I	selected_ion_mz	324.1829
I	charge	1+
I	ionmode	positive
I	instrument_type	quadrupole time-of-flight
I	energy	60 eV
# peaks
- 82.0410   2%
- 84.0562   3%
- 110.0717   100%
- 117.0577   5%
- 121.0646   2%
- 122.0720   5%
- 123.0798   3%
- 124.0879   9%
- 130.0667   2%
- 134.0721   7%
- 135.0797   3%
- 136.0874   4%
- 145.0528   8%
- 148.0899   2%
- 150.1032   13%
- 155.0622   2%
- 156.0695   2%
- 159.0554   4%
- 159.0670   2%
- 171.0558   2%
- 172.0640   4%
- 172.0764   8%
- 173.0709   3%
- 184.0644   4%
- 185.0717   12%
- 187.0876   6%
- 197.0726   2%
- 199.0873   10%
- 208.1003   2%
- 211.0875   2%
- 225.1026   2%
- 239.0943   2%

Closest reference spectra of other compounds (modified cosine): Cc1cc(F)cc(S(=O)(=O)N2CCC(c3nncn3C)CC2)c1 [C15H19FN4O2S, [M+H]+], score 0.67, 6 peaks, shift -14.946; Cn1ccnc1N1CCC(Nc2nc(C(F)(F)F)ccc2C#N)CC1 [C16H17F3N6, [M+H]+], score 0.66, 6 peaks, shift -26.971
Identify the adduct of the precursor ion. [M+H]+
Anyone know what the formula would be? C18H21N5O
Structure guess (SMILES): COc1cccc2c(N3CCC(c4nncn4C)CC3)ccnc12
Which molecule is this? 8-methoxy-4-[4-(4-methyl-4H-1,2,4-triazol-3-yl)piperidin-1-yl]quinoline
